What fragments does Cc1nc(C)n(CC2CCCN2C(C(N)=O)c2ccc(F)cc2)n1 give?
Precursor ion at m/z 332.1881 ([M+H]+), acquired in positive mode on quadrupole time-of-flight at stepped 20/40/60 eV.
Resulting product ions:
large (above 30% of base peak): 124.056,235.125. medium (5-30%): 84.081,97.045,109.045,112.077,152.052,190.103,287.167,332.188. small (below 5%): 136.056,148.057,188.087,205.113.
